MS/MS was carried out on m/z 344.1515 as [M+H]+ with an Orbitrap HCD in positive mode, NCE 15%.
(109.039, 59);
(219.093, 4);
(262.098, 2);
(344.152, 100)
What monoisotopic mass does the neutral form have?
343.1445
Proposed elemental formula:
C17H18FN5O2
Fragment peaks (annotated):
219.093 C12H12FN2O+, 109.039 C5H5N2O+
Annotated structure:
C1CC(NC(=O)c2cnn(C)c2)CCN1c1nc2c(F)cccc2o1
Molecule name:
N-[1-(4-fluoro-1,3-benzoxazol-2-yl)piperidin-4-yl]-1-methyl-1H-pyrazole-4-carboxamide
